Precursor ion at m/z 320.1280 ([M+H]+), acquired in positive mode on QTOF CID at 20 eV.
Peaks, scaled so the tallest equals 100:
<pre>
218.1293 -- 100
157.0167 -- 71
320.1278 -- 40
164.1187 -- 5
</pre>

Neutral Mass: 319.1200
Formula: C15H18ClN5O
Name: 3-(4-chloro-1H-pyrazol-1-yl)-1-[4-(pyridin-2-yl)piperazin-1-yl]propan-1-one
Smiles: O=C(CCn1cc(Cl)cn1)N1CCN(c2ccccn2)CC1
